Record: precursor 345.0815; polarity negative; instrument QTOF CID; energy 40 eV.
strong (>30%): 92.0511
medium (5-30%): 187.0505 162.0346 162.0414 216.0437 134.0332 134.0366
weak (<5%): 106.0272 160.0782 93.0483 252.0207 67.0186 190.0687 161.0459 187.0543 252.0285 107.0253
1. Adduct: [M-H]-
2. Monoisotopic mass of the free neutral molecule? 346.0884
3. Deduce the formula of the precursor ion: C18H15ClFN2O2-
4. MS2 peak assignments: 187.0505 C10H7N2O2-, 106.0272 C6H4NO-, 92.0511 C6H6N-
5. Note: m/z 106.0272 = C6H4NO-
6. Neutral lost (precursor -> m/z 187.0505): C8H8ClF
7. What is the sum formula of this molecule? C18H16ClFN2O2
8. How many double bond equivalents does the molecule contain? 11
9. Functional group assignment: amide; benzene ring; pyrrolidine; aryl fluoride; aryl chloride
10. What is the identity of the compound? 1-(2-chloro-4-fluorobenzoyl)-N-phenylpyrrolidine-2-carboxamide
11. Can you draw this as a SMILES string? O=C(Nc1ccccc1)C1CCCN1C(=O)c1ccc(F)cc1Cl
